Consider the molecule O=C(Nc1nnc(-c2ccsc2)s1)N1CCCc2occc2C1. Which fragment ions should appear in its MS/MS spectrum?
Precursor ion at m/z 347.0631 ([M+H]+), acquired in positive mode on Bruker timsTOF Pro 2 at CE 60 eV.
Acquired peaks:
69.0088	18	C2HN2O+
77.0392	31	C6H5+
91.0549	32	C7H7+
93.0580	11	C6H7N+
94.0654	12	C6H8N+
95.0496	44	C6H7O+
108.0813	30	C7H10N+
108.9985	33
110.0061	100
110.0969	15	C7H12N+
122.0606	15	C7H8NO+
123.0017	23
136.0760	81	C8H10NO+
141.9784	15
150.9963	10
209.9793	59	C7H4N3OS2+
